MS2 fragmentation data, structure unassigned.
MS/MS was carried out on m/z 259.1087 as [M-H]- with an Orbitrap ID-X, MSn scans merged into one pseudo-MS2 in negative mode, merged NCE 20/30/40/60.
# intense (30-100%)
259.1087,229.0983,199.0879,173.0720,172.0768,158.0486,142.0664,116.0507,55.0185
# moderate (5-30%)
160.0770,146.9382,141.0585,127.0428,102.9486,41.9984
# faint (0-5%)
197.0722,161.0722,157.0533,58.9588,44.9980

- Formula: C14H16N2O3
- Annotation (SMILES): CN1Cc2c(NC(=O)C3(C)COC3)cccc2C1=O
